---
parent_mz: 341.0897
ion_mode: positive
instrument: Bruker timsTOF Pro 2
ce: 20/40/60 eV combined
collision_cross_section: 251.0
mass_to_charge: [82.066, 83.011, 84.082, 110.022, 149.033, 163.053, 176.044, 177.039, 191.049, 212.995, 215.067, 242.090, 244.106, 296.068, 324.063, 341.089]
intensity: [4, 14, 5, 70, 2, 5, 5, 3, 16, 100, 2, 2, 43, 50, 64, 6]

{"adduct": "[M+H]+", "formula": "C11H15F3N4O3S", "smiles": "CC1CN(S(=O)(=O)c2cnn(CC(F)(F)F)c2)CC1C(N)=O"}
